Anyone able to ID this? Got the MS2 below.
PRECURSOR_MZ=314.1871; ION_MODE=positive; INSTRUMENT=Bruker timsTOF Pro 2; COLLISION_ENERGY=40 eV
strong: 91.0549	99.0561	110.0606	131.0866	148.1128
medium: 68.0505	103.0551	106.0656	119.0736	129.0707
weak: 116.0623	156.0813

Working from [M+H]+: M = 314.1871 - 1.0073 = 313.1798 Da.
Got 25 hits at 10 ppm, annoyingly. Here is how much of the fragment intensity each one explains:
C15H24FN3O3 -1.1 ppm, 97%
C18H23N3O2 +2.5 ppm, 100%
C16H28NO3P -2.7 ppm, 84%
C11H20FN9O +7.5 ppm, 99%
C15H27N3O2S -8.2 ppm, 97%
Tied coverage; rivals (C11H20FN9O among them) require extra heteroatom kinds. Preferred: C18H23N3O2, +2.5 ppm, RDBE 9.
Top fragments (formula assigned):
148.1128 C10H14N+, loss of C8H10N2O2
131.0866 C10H11+, loss of C8H13N3O2
110.0606 C6H8NO+, loss of C12H16N2O
103.0551 C8H7+, loss of C10H17N3O2
99.0561 C4H7N2O+, loss of C14H17NO
91.0549 C7H7+, loss of C11H17N3O2
68.0505 C4H6N+, loss of C14H18N2O2
Fragment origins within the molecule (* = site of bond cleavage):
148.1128 *NCC1(c2ccccc2)CC1
131.0866 *CC1(c2ccccc2)CC1
110.0606 *Cc1c(C)noc1C
99.0561 *CNC(=O)N(C)C*
Note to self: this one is Cc1noc(C)c1CN(C)C(=O)NCC1(c2ccccc2)CC1, C18H23N3O2.
